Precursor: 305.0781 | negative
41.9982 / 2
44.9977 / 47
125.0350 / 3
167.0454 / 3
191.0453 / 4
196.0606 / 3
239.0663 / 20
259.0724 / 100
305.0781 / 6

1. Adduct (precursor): [M+HCOO]-
2. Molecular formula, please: C10H13FN2O5
3. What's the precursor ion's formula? C11H14FN2O7-
4. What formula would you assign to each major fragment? 259.0724 C10H12FN2O5-, 239.0663 C10H11N2O5-, 196.0606 C9H10NO4-, 191.0453 C9H7N2O3-, 125.0350 C5H5N2O2-
5. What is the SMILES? Cc1cn(C2OC(CO)C(O)C2F)c(=O)[nH]c1=O
6. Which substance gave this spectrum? Clevudine
7. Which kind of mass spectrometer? Orbitrap ID-X
8. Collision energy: 15% (normalized)
